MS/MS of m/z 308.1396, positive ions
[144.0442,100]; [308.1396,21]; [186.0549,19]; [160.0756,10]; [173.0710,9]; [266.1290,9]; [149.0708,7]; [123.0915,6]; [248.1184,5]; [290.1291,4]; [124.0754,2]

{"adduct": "[M+H]+", "formula": "C18H17N3O2", "fragments": "186.0549 C11H8NO2+, 160.0756 C10H10NO+, 144.0442 C9H6NO+", "smiles": "Cc1cc(C)nc(NC(=O)c2c(-c3ccccc3)noc2C)c1", "instrument": "Orbitrap ID-X", "collision_energy": "30% (normalized)"}
